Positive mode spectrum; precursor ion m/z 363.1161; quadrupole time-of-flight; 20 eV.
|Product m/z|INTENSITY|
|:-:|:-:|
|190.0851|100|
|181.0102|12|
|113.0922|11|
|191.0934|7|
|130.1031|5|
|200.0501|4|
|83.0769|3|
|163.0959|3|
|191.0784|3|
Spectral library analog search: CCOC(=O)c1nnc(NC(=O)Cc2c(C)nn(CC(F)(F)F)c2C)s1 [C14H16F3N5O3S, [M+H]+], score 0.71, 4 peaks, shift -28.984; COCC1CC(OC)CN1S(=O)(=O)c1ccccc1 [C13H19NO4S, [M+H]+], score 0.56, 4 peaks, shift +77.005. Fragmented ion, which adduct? [M+H]+. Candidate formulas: C19H12F2N6 (-0.9 ppm), C19H20FO4P (+1.4 ppm), C18H16F2N2O4 (+2.8 ppm), C17H14N8S (+7.2 ppm), C16H24ClFN2S2 (+9.6 ppm); 118 CHNOPSFCl formulas within 10 ppm. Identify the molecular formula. C18H16F2N2O4. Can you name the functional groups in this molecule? amide; phenol; carbamate; benzene ring; aryl fluoride. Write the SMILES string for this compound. CC(NC(=O)c1c(O)cc(F)cc1F)c1ccc(N2CCOC2=O)cc1. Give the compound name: 2,4-difluoro-6-hydroxy-N-{1-[4-(2-oxo-1,3-oxazolidin-3-yl)phenyl]ethyl}benzamide.
